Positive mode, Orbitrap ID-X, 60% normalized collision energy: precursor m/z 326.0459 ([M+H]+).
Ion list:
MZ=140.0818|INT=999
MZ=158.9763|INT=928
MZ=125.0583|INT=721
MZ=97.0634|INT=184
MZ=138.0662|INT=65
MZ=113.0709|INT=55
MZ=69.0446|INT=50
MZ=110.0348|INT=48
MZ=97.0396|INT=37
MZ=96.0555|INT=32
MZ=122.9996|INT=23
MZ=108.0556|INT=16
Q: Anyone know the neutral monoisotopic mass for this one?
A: 325.0385
Q: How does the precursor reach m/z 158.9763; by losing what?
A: C7H9N3O2
Q: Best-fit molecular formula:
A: C14H13Cl2N3O2
Q: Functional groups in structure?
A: amide; methoxy; benzene ring; pyrimidine; aryl chloride
Q: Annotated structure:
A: c1nc(N(C)C(=O)Cc2c(Cl)cccc2Cl)ncc1OC
